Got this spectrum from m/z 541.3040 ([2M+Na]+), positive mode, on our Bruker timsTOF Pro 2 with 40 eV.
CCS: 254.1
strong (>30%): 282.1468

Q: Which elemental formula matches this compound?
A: C16H21NO2
